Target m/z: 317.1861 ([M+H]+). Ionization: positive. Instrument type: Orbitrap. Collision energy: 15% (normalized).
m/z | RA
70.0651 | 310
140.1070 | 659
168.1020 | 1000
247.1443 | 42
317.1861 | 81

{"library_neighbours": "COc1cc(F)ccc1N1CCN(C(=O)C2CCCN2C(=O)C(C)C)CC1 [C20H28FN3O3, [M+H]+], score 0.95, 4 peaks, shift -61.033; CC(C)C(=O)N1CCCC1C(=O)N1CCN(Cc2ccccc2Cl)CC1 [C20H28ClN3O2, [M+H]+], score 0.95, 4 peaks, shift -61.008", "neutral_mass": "316.1787", "formula": "C18H24N2O3", "diagnostic_ions": "70.0651 = pyrrolinium (proline/pyrrolidine immonium)", "smiles": "CCCC(=O)N1CCCC1C(=O)NC1COc2ccccc2C1"}
